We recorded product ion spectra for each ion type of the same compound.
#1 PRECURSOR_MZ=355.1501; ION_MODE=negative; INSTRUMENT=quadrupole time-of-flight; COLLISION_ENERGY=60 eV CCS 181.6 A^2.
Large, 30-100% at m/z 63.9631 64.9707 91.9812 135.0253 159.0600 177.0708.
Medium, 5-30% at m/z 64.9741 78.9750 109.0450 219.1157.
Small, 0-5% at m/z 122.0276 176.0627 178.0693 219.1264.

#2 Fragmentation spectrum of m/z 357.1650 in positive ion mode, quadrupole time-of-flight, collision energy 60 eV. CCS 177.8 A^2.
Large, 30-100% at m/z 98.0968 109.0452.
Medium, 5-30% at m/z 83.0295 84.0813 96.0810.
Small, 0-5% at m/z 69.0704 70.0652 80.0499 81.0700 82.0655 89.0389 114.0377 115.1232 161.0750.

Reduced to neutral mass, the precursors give 356.1574 from 355.1501 as [M-H]-, 356.1577 from 357.1650 as [M+H]+.
Question: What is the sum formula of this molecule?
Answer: C17H25FN2O3S
Question: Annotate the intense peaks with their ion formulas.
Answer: from the [M+H]+ precursor, 109.0452 C7H6F+; 98.0968 C6H12N+; 96.0810 C6H10N+; 84.0813 C5H10N+; 82.0655 C5H8N+
Question: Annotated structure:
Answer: CC(C)S(=O)(=O)NCC1CCCN(C(=O)Cc2cccc(F)c2)C1
